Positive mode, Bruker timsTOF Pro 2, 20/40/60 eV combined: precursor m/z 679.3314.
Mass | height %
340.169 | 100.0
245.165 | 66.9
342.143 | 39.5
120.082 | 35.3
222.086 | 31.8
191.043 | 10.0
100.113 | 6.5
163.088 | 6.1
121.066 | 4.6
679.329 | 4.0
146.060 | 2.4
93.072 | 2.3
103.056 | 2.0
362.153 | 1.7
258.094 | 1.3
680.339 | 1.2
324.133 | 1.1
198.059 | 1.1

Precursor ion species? [2M+H]+. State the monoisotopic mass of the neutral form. 339.1617. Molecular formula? C16H25N3O3S. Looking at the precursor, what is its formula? C32H51N6O6S2+. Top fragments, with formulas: 245.165 C15H21N2O+, 120.082 C8H10N+, 100.113 C6H14N+. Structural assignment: CNS(=O)(=O)Cc1ccc(CNC(=O)NC2CCCCC2)cc1.
